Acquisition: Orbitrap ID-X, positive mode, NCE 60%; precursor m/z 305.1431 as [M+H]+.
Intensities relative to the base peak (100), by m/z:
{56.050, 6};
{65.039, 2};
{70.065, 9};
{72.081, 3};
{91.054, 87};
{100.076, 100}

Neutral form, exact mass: 304.1358
The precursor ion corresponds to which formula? C15H21N4OS+
What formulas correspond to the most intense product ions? 100.076 C5H10NO+; 91.054 C7H7+; 72.081 C4H10N+; 70.065 C4H8N+; 56.050 C3H6N+
Which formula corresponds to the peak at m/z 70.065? C4H8N+
Fragment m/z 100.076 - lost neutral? C10H11N3S
Are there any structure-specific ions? 100.076 = methylene-morpholinium, 91.054 = benzyl/tropylium
What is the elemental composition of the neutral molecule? C15H20N4OS
How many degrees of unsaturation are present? 8
Which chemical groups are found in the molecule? tertiary amine; thioether; benzene ring; morpholine
Proposed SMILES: Cn1c(CN2CCOCC2)nnc1SCc1ccccc1
